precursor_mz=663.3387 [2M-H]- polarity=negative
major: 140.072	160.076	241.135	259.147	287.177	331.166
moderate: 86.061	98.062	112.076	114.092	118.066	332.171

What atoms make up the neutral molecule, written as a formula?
C18H24N2O4
Structure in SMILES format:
CCN(CC)C(=O)CCCC(=O)N1Cc2ccc(C(=O)O)cc2C1
MS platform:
Bruker timsTOF Pro 2
Which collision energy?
60 eV
Collision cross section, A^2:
258.7
